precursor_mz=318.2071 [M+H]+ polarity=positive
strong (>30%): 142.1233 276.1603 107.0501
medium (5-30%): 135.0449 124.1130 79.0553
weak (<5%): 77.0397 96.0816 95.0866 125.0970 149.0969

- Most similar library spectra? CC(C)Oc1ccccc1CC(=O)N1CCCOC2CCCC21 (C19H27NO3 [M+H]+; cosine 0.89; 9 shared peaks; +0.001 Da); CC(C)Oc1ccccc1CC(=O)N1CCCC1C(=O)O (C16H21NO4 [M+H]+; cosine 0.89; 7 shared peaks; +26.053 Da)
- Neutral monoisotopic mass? 317.1991
- Molecular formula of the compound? C19H27NO3
- Identify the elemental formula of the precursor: C19H28NO3+
- Which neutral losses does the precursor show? C3H6 (propene) to 276.1603
- Structure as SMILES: CC(C)Oc1ccccc1CC(=O)N1CCC2(CCCOC2)C1
- Instrument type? Bruker timsTOF Pro 2
- Collision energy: 40 eV
- Collision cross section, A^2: 179.6
